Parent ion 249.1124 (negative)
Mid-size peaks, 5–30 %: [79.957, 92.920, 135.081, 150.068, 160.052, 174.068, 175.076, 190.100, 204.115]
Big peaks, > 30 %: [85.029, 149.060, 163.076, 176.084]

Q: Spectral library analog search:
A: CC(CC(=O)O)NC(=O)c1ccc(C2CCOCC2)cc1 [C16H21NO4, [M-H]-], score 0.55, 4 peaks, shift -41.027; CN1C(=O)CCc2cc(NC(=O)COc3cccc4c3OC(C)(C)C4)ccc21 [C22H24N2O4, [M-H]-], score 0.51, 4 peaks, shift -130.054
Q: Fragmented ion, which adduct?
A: [M-H]-
Q: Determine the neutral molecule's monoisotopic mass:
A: 250.1205
Q: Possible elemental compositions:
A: C9H19ClN4O2 (+0.1 ppm), C15H19FS (+2.1 ppm), C12H20F2OS (-2.5 ppm), C7H15FN6O3 (+2.8 ppm), C14H18O4 (-3.3 ppm); 6 CHNOPSFCl formulas within 5 ppm
Q: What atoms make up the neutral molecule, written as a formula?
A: C14H18O4
Q: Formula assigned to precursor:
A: C14H17O4-
Q: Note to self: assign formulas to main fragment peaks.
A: 204.115 C13H16O2-, 190.100 C12H14O2-, 176.084 C11H12O2-, 175.076 C11H11O2-, 163.076 C10H11O2-, 150.068 C9H10O2-, 149.060 C9H9O2-, 85.029 C4H5O2-
Q: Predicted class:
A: Benzopyrans / 1-benzopyrans
Q: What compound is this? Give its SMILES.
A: Cc1c(C)c2c(c(C)c1O)CCC(C)(C(=O)O)O2
Q: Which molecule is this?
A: Trolox
Q: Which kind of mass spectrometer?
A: Orbitrap ID-X
Q: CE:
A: NCE 60
